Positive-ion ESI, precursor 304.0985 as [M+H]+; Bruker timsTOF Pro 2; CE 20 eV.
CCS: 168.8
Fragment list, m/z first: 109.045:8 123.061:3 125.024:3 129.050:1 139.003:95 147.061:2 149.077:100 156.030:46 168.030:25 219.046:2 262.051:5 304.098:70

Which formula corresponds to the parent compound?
C16H14FNO4
Compound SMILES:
O=C(O)c1coc(C(=O)NCC2(c3ccccc3F)CC2)c1
